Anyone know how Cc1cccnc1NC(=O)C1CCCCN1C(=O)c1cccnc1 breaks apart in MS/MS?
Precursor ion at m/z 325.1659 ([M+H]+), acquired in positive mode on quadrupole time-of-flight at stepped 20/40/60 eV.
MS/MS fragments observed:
(78.0346 34)[C5H4N+] (106.0295 100)[C6H4NO+] (109.0766 5)[C6H9N2+] (189.1029 77)[C11H13N2O+] (217.0979 68)[C12H13N2O2+] (307.1556 2)[C18H19N4O+] (325.1667 5)[C18H21N4O2+]
Ion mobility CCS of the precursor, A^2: 177.3
